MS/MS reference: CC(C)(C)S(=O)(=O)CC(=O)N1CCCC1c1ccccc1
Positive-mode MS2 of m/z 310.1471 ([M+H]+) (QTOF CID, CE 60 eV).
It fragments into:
strong (>30%): 91.055 [C7H7+] 129.070 [C10H9+] 131.086 [C10H11+]
medium (5-30%): 115.055 [C9H7+] 116.062 [C9H8+] 128.063 [C10H8+] 186.092 [C12H12NO+] 188.108 [C12H14NO+]
